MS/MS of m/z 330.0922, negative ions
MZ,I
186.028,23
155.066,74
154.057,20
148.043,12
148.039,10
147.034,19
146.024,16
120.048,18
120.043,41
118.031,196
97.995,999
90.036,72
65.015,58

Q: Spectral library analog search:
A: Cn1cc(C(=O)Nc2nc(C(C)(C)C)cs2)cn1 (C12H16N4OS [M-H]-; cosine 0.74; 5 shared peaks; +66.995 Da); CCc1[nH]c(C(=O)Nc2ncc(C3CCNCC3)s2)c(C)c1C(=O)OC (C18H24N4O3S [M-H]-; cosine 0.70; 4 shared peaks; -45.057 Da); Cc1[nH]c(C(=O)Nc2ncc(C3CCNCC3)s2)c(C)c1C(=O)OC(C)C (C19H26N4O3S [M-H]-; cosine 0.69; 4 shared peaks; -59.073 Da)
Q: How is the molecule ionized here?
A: [M-H]-
Q: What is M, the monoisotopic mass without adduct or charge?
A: 331.0991
Q: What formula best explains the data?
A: C16H17N3O3S
Q: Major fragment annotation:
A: 155.066 C7H11N2S-; 120.043 C7H6NO-; 118.031 C7H4NO-; 97.995 C3H2N2S-; 90.036 C6H4N-
Q: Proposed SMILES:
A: CC(C)(C)c1csc(NC(=O)c2cccc3c2OCC(=O)N3)n1
Q: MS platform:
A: Bruker timsTOF Pro 2
Q: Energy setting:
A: 60 eV
Q: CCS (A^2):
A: 184.4
